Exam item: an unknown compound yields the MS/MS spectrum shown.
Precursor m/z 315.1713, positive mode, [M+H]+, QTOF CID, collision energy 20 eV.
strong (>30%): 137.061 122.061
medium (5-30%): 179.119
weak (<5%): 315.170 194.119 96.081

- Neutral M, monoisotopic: 314.1630
- What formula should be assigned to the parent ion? C18H23N2O3+
- Which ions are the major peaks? 179.119 C10H15N2O+, 137.061 C8H9O2+, 122.061 C7H8NO+
- Propose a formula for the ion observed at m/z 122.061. C7H8NO+
- Precursor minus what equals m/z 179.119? C8H8O2
- State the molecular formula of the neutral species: C18H22N2O3
- rdbe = 9
- Functional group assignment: amide, phenol, methoxy, benzene ring
- Structure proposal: COc1cc(CN(C(=O)c2[nH]c(C)cc2C)C2CC2)ccc1O
